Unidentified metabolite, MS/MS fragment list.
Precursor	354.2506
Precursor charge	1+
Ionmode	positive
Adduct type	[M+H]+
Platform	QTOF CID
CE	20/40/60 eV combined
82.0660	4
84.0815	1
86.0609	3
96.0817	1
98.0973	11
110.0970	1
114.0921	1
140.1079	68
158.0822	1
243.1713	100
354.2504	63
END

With [M+H]+ as the ion type, we get M = 354.2506 - 1.0073 = 353.2433.
Mass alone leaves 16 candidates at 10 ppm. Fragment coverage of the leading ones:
C17H31N5O3 +1.8 ppm, 100%
C11H32N9O2P +4.7 ppm, 100%
C15H28FN9 -5.2 ppm, 62%
C17H31F4N3 -5.9 ppm, 62%
C22H31N3O -9.6 ppm, 100%
Coverage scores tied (C17H31N5O3, C22H31N3O); formula set to C17H31N5O3 (+1.8 ppm, RDBE 5).
Assign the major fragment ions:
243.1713 C12H23N2O3+, loss of C5H9N3
140.1079 C8H14NO+, loss of C9H18N4O2
98.0973 C6H12N+, loss of C11H20N4O3
86.0609 C4H8NO+, loss of C13H24N4O2
82.0660 C5H8N+, loss of C12H24N4O3
Here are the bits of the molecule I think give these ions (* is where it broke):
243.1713 *CN1CC(COCC(=O)N(C)C)OC(C)(C)C1
140.1079 *CC1CN(C*)CC(C)(C)O1
86.0609 *CC(=O)N(C)C
The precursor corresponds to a C17H31N5O3 species with structure CCn1c(C)nnc1CN1CC(COCC(=O)N(C)C)OC(C)(C)C1.
